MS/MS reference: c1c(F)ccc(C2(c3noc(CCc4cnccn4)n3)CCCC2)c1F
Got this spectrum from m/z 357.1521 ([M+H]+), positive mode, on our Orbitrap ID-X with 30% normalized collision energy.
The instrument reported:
| m/z | rel. int. | ion |
|---|---|---|
| 67.054 | 33 | C5H7+ |
| 107.060 | 106 | C6H7N2+ |
| 127.035 | 558 | C7H5F2+ |
| 135.055 | 999 | C7H7N2O+ |
| 181.082 | 809 | C11H11F2+ |
| 206.077 | 178 |  |
| 223.104 | 102 | C12H13F2N2+ |
| 357.152 | 22 | C19H19F2N4O+ |
